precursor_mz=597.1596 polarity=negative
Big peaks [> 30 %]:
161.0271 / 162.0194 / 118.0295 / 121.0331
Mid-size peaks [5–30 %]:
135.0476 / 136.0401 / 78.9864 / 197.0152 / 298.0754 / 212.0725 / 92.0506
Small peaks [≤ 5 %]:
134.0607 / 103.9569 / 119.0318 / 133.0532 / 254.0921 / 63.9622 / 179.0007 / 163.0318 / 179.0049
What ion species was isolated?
[2M-H]-
Proposed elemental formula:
C13H17NO5S
Assigned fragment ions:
162.0194 C8H4NO3-; 161.0271 C6H9O3S-; 118.0295 C7H4NO-
Please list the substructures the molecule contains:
carboxylic acid, amide, sulfone, benzene ring
What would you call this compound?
3-[2-(2-methylpropane-2-sulfonyl)acetamido]benzoic acid
Proposed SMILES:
O=S(=O)(CC(=O)Nc1cccc(C(=O)O)c1)C(C)(C)C
Which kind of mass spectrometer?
Bruker timsTOF Pro 2
Collision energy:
60 eV
CCS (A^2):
238.8
